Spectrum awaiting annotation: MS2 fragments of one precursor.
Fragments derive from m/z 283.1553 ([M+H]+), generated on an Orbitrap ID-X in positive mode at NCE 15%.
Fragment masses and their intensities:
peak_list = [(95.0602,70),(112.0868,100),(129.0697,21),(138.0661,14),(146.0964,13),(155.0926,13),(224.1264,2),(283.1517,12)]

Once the [M+H]+ adduct is accounted for, M = 283.1553 - 1.0073 = 282.1480 Da.
Tolerance 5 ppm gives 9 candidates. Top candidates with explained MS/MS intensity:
C16H18N4O -0.1 ppm, 99%
C8H20ClFN8 -1.2 ppm, 58%
C13H19FN4O2 -4.2 ppm, 100%
C11H18F4N4 +4.5 ppm, 73%
Rather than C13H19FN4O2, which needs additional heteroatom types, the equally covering C16H18N4O is selected (-0.1 ppm, RDBE 10).
Top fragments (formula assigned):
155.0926 C6H11N4O+, loss of C10H8
146.0964 C10H12N+, loss of C6H7N3O
138.0661 C6H8N3O+, loss of C10H11N
129.0697 C10H9+, loss of C6H10N4O
112.0868 C5H10N3+, loss of C11H9NO
95.0602 C5H7N2+, loss of C11H12N2O
Pieces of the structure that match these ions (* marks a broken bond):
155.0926 *N(*)C(=O)NCc1ccn(C)n1
146.0964 *N1C2CCC1c1ccccc12
138.0661 *C(=O)NCc1ccn(C)n1
129.0697 *C1CCC(*)c2ccccc21
Record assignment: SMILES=Cn1ccc(CNC(=O)N2C3CCC2c2ccccc23)n1; formula=C16H18N4O
